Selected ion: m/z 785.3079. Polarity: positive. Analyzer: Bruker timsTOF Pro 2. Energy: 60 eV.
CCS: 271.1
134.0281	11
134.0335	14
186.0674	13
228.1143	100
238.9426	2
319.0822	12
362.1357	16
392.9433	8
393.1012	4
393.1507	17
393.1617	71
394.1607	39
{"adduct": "[2M+H]+", "formula": "C18H24N4O4S", "groups": "sulfone; methoxy; urea; benzene ring; pyrazole", "smiles": "COC1CS(=O)(=O)CC1NC(=O)Nc1cnn(-c2ccccc2)c1C(C)C"}
